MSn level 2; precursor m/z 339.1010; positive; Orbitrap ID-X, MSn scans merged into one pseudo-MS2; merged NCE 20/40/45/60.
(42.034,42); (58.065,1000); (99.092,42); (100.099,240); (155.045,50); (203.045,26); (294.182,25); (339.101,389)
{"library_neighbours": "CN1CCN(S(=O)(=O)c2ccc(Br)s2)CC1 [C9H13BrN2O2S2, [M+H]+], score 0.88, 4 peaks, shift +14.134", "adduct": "[M+H]+", "neutral_mass": "338.0936", "formula": "C15H18N2O5S", "fragments": "100.099 C5H12N2+; 99.092 C5H11N2+; 58.065 C3H8N+", "groups": "carboxylic acid, tertiary amine, sulfonamide, benzene ring, piperazine, furan", "smiles": "Cc1c(C(=O)O)oc2ccc(S(=O)(=O)N3CCN(C)CC3)cc12"}
